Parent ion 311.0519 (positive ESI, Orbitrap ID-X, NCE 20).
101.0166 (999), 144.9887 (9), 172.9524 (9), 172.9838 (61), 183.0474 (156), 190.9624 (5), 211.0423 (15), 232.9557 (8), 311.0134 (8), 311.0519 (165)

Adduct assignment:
[M+H]+
Which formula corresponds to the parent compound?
C13H14N2O3S2
Which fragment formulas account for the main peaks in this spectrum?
183.0474 C9H11O2S+, 172.9838 C5H5N2OS2+, 101.0166 C3H5N2S+
2D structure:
COc1cccc(SCC(=O)Nc2nccs2)c1OC
